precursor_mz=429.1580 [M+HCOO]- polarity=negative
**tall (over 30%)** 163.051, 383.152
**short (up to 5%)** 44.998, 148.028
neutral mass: 384.1598
formula: C20H21FN4O3
neutral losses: CH2O2 (formic acid from the adduct) to 383.152
smiles: Cn1c(=O)oc2cc(NC(=O)NCC3CCN(c4ccc(F)cc4)C3)ccc21
name: 1-{[1-(4-fluorophenyl)pyrrolidin-3-yl]methyl}-3-(3-methyl-2-oxo-2,3-dihydro-1,3-benzoxazol-6-yl)urea
instrument: Orbitrap ID-X
collision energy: NCE 20%
